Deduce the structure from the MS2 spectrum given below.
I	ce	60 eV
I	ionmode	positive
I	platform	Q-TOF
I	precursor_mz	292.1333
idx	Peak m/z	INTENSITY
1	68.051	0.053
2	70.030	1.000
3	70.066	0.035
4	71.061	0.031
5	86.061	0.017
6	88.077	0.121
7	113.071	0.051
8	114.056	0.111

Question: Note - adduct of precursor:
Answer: [M+H]+
Question: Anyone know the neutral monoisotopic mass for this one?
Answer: 291.1253
Question: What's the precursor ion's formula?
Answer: C11H22N3O4S+
Question: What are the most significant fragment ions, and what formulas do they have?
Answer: 114.056 C5H8NO2+, 88.077 C4H10NO+, 70.030 C3H4NO+
Question: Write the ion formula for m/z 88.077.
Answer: C4H10NO+
Question: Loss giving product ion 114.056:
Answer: C6H14N2O2S
Question: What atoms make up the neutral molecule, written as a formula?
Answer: C11H21N3O4S
Question: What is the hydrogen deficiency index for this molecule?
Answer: 3
Question: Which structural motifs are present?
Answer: sulfonamide, urea, piperazine, morpholine
Question: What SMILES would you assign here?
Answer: CCS(=O)(=O)N1CCN(C(=O)N2CCOCC2)CC1
